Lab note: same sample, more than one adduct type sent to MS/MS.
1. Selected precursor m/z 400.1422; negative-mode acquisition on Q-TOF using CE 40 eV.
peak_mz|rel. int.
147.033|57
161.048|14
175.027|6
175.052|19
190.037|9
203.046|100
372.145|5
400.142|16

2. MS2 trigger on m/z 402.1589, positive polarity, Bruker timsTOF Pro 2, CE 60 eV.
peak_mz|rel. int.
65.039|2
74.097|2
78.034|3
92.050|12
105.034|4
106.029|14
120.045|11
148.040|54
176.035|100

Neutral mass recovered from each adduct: 401.1495 from 400.1422 as [M-H]-, 401.1516 from 402.1589 as [M+H]+.
What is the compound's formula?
C21H24ClN3O3
Which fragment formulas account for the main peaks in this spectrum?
from the [M+H]+ precursor, 176.035 C9H6NO3+, 148.040 C8H6NO2+, 120.045 C7H6NO+, 106.029 C6H4NO+, 92.050 C6H6N+
Structure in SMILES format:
CCN(CC)C(CNC(=O)c1ccc2c(c1)OCC(=O)N2)c1ccccc1Cl
Identify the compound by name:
N-[2-(2-chlorophenyl)-2-(diethylamino)ethyl]-3-oxo-3,4-dihydro-2H-1,4-benzoxazine-7-carboxamide
